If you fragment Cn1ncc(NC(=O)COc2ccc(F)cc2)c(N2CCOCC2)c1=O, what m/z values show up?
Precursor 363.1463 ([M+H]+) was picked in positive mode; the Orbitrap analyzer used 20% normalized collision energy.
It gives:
# Peak m/z, RelativeIntensity
209.1030, 90
319.1199, 34
345.1346, 25
363.1460, 1000
